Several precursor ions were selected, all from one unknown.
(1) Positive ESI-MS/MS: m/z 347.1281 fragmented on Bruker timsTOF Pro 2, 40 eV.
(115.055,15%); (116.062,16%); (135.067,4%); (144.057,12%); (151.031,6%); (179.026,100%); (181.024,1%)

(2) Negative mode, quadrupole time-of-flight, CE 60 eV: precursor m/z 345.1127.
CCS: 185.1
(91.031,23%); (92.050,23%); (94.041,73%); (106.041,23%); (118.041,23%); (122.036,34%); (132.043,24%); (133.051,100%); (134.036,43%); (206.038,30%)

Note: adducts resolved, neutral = 346.1208 from 347.1281 as [M+H]+, 346.1200 from 345.1127 as [M-H]-.
- What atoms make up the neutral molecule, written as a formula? C17H19ClN4O2
- What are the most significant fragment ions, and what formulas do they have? from the [M-H]- precursor, 206.038 C11H9ClNO-, 134.036 C6H4N3O-, 133.051 C6H5N4-, 122.036 C5H4N3O-, 94.041 C4H4N3-
- Annotated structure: COC1CC(c2ncn[nH]2)N(CC2=Cc3cc(Cl)ccc3OC2)C1
- Library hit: 5-[(2S,4R)-1-[(6-chloro-2H-chromen-3-yl)methyl]-4-methoxypyrrolidin-2-yl]-1H-1,2,4-triazole
